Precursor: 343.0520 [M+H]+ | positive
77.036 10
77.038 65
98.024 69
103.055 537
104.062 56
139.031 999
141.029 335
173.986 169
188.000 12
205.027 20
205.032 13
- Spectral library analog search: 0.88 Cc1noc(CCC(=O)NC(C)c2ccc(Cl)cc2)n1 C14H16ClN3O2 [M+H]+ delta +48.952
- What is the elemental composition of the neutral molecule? C14H15ClN2O4S
- What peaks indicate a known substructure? 77.038 = phenyl
- Top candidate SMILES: CNS(=O)(=O)c1ccc(C(=O)NC(C)c2ccc(Cl)cc2)o1
- MS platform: Bruker timsTOF Pro 2
- Which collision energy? 40 eV
- Collision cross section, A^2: 181.8
